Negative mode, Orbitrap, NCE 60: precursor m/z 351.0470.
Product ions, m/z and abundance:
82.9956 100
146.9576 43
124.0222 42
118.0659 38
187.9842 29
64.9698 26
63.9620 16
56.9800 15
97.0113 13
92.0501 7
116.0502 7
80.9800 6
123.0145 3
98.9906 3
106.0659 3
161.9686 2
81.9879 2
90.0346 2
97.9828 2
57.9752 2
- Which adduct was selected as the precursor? [M-H]-
- Write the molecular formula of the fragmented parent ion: C15H15N2O4S2-
- formula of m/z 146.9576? C4H3O2S2-
- Molecular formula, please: C15H16N2O4S2
- What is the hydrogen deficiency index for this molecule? 9
- Substructures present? carboxylic acid; aniline nitrogen; sulfonamide; benzene ring; piperazine; thiophene
- Canonical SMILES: O=C(O)c1cc(S(=O)(=O)N2CCN(c3ccccc3)CC2)cs1
